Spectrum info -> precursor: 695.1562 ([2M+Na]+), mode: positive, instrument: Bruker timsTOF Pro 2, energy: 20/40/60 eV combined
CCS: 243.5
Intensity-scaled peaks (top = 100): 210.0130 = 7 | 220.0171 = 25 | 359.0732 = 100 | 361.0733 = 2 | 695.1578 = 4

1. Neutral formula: C17H17FO4S
2. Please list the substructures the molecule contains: methoxy, benzene ring, aryl fluoride
3. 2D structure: COc1ccc(F)cc1CS(=O)Cc1cccc2c1OCCO2
